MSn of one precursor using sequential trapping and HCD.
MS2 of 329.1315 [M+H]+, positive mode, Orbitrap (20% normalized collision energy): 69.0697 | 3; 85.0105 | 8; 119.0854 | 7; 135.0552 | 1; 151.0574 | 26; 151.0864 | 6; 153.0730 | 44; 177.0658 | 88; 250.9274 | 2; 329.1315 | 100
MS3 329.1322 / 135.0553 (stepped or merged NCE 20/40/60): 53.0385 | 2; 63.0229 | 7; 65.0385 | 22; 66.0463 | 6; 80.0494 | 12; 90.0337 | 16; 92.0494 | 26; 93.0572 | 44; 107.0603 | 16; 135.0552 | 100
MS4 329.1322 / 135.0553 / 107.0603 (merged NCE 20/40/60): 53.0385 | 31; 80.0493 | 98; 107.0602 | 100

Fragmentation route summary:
C18H21N2O2S+, minus C11H14OS gives C7H7N2O+, minus CO gives C6H7N2+
formula: C18H20N2O2S
smiles: CC(=O)Nc1cccc(NC(=O)C2(c3cccs3)CCCC2)c1
